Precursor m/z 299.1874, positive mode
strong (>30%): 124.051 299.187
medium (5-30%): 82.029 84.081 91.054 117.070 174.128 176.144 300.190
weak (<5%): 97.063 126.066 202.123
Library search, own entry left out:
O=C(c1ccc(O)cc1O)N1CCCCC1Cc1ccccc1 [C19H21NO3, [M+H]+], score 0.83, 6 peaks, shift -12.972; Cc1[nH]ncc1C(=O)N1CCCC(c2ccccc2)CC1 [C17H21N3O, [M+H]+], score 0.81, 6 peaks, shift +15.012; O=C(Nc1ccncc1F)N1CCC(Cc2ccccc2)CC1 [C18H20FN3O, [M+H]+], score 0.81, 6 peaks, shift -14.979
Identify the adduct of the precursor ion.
[M+H]+
Formulas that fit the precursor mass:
C17H22N4O (+2.6 ppm), C16H27ClN2O (-3.6 ppm), C16H26O5 (+7.0 ppm), C10H19FN10 (+7.7 ppm); 17 CHNOPSFCl formulas within 10 ppm
Elemental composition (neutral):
C17H22N4O
Major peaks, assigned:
202.123 C13H16NO+, 176.144 C12H18N+, 174.128 C12H16N+, 124.051 C5H6N3O+, 117.070 C9H9+, 91.054 C7H7+, 84.081 C5H10N+, 82.029 C4H4NO+
Diagnostic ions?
91.054 = benzyl/tropylium, 84.081 = tetrahydropyridinium (piperidine type)
Give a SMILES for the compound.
Cn1ncc(C(=O)N2CCCCC2Cc2ccccc2)c1N
Structure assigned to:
4-(2-benzylpiperidine-1-carbonyl)-1-methyl-1H-pyrazol-5-amine
MS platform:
Bruker timsTOF Pro 2
CE:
stepped 20/40/60 eV
Collision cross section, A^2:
169.8
